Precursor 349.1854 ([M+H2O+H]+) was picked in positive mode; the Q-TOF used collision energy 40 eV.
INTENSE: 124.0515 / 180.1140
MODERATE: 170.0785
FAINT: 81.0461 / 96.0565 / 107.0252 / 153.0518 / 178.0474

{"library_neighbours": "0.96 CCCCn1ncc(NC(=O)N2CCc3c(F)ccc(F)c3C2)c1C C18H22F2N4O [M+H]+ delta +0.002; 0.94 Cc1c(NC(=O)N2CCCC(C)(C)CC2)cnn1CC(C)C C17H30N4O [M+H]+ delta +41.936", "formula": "C17H22N4O3", "groups": "amide, lactam, aniline nitrogen, benzene ring, piperazine", "name": "4-{4-[(2S)-1-methyl-5-oxopyrrolidine-2-carbonyl]piperazin-1-yl}benzamide", "smiles": "CN1C(=O)CCC1C(=O)N1CCN(c2ccc(C(N)=O)cc2)CC1"}
